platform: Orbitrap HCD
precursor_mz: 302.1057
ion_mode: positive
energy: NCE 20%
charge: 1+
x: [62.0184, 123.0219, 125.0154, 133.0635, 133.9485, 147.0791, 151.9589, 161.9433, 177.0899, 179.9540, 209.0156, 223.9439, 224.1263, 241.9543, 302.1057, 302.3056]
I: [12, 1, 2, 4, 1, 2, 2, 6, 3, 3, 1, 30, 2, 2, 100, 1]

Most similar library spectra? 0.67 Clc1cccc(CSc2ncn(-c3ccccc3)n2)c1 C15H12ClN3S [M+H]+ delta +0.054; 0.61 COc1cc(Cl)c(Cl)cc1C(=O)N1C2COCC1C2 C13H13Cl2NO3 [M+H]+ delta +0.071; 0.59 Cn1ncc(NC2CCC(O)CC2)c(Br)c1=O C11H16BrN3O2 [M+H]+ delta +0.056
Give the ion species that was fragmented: [M+H]+
Assigned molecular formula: C16H16ClN3O
Write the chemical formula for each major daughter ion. 177.0899 C9H11N3O+, 133.0635 C7H7N3+
Are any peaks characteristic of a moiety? 125.0154 = chlorobenzyl
2D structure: OCCNc1nc2ccccc2n1Cc1cccc(Cl)c1
